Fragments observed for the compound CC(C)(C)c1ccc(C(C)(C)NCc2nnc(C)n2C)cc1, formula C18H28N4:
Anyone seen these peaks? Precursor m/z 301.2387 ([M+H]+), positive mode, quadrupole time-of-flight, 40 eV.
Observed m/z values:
+++ (> 30 %): 98.0714 [C4H8N3+]; 110.0724 [C5H8N3+]; 127.0988 [C5H11N4+]; 175.1490 [C13H19+] | ++ (5–30 %): 160.1244 [C12H16+] | + (≤ 5 %): 147.1196
